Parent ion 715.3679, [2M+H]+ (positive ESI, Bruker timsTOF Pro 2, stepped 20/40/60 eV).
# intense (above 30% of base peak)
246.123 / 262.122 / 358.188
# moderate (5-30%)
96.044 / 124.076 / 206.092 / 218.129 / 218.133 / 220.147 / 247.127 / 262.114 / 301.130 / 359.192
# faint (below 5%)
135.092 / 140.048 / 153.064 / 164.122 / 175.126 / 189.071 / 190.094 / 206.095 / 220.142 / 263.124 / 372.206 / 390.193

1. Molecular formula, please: C18H23N5O3
2. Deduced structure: Cc1ncc(CNC(=O)C2CC(=O)N(C3CC3)C2c2cnn(C)c2C)o1
